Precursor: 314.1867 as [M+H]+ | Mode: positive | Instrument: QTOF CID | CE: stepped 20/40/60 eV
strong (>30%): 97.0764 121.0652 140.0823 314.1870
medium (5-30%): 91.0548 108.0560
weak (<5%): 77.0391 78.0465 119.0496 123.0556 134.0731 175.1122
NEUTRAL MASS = 313.1790
FORMULA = C18H23N3O2
GROUPS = amide, methoxy, benzene ring, imidazole
SMILES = COc1ccc(C(NC(=O)c2cnc(C)n2C)C2CCC2)cc1
